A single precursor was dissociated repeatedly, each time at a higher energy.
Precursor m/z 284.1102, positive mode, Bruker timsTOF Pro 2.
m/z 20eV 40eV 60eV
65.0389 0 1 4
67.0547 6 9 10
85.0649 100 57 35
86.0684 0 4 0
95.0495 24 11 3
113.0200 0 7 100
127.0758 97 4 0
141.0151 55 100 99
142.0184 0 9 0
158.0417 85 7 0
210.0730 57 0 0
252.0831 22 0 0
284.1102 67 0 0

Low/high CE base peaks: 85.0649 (C5H9O+) / 113.0200 (C6H3F2+).
Adduct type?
[M+H]+
Assigned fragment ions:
252.0831 C13H12F2NO2+, 210.0730 C11H10F2NO+, 158.0417 C7H6F2NO+, 141.0151 C7H3F2O+, 127.0758 C7H11O2+, 113.0200 C6H3F2+, 95.0495 C6H7O+, 85.0649 C5H9O+
What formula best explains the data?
C14H15F2NO3
Give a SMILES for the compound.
O=C(CC(NC(=O)c1ccc(F)cc1F)C1CC1)OC
Chemical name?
methyl 3-cyclopropyl-3-[(2,4-difluorophenyl)formamido]propanoate
